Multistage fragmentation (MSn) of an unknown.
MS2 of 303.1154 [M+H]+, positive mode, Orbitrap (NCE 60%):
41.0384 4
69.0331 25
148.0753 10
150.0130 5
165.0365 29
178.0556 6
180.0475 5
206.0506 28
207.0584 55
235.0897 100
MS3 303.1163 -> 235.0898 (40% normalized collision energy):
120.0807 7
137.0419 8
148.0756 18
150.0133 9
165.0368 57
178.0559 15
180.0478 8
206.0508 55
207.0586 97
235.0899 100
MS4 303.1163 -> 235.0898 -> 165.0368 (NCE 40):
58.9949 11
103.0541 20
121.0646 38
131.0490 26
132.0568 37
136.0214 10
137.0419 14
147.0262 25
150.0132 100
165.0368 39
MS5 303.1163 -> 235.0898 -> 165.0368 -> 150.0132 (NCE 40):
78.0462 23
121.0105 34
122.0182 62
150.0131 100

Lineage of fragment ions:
C16H19N2O2S+ -(C4H4O)-> C12H15N2OS+
{"formula": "C16H18N2O2S", "smiles": "CCOc1ccc(-c2nc(NC(=O)C3CC3)sc2C)cc1"}
